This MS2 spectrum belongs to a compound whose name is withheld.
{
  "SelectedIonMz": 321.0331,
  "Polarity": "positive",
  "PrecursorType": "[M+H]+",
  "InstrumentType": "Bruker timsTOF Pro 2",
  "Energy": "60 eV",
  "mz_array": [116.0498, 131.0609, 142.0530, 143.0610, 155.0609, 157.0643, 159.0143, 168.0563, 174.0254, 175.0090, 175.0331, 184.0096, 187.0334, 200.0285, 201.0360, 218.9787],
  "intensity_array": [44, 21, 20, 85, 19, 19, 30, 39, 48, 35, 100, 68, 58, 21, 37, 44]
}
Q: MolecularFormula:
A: C12H9ClN6OS
Q: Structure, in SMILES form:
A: O=C(Cn1cnnn1)Nc1cccnc1-c1ccc(Cl)s1
